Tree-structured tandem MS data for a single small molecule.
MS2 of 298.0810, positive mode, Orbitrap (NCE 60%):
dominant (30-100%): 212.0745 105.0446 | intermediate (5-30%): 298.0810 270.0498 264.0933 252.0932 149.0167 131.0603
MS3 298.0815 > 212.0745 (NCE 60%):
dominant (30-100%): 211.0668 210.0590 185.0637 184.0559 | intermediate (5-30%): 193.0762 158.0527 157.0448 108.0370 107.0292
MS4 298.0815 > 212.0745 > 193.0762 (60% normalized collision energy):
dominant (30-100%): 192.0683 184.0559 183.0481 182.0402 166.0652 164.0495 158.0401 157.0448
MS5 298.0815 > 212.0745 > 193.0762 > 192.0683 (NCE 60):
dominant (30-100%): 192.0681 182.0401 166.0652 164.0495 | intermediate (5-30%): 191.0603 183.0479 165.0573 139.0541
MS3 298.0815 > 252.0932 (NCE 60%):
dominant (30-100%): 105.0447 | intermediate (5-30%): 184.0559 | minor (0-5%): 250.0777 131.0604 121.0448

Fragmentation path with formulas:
C16H13FN3S+ -(CH2S)-> C15H11FN3+
{"adduct": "[M+H]+", "formula": "C16H12FN3S", "smiles": "Fc1ccc(-c2nc3n(c2-c2ccncc2)CCS3)cc1"}
